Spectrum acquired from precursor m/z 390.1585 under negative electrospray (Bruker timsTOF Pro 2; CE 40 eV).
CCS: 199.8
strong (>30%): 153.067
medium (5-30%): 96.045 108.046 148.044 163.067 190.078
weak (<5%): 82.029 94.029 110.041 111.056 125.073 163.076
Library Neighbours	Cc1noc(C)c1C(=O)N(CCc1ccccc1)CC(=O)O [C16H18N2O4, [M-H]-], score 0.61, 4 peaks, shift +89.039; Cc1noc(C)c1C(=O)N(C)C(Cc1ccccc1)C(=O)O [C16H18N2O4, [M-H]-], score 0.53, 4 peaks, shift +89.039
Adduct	[M+HCOO]-
Candidate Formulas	C17H20FN5O2 (+0.6 ppm), C15H25FN3O3P (-4.2 ppm), C9H25ClFN9S (-6.7 ppm), C11H27N3O7S (+9.6 ppm); 47 CHNOPSFCl formulas within 10 ppm
Formula	C17H20FN5O2
Fragments	190.078 C10H9FN3-, 163.067 C9H8FN2-, 153.067 C7H9N2O2-
Groups	lactam; urea; benzene ring; pyrazole; aryl fluoride
Smiles	Cc1c(NC(=O)NCCC2CNC(=O)C2)cnn1-c1ccc(F)cc1
